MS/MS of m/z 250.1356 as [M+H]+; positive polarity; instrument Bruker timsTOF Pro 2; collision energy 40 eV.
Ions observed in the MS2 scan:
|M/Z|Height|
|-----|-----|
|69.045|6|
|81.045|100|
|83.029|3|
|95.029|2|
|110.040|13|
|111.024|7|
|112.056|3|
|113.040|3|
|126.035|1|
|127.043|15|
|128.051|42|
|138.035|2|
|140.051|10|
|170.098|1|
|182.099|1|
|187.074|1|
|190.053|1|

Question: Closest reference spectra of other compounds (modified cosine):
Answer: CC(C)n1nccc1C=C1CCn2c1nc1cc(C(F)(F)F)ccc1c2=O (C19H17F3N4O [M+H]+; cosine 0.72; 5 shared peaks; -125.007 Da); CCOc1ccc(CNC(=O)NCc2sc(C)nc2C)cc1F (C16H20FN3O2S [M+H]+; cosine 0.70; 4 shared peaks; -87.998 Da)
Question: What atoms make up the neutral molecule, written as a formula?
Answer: C13H16FN3O
Question: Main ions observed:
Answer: 140.051 C7H7FNO+, 128.051 C6H7FNO+, 127.043 C6H6FNO+, 110.040 C6H5FN+, 81.045 C4H5N2+
Question: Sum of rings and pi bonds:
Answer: 7
Question: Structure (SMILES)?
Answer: CCCOc1cc(F)ccc1NCc1ncc[nH]1
Question: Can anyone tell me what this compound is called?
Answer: 4-fluoro-N-[(1H-imidazol-2-yl)methyl]-2-propoxyaniline
